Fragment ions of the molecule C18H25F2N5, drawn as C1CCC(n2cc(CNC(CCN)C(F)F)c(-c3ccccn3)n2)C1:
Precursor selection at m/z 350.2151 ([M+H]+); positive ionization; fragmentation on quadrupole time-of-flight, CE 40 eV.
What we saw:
{130.0661, 9} (C9H8N+);{158.0721, 67} (C9H8N3+);{226.1345, 100} (C14H16N3+)
CCS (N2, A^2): 187.8
